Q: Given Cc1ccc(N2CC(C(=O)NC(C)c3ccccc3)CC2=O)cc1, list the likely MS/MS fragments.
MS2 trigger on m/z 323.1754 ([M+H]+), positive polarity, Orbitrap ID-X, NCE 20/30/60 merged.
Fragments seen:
large, over 30%: [105.0695 [C8H9+], 120.0804 [C8H10N+], 219.1127 [C12H15N2O2+]]
medium, 5 to 30%: [79.0538 [C6H7+], 103.0538 [C8H7+], 323.1744 [C20H23N2O2+]]
small, up to 5%: [100.0389 [C4H6NO2+], 204.1016 [C12H14NO2+]]
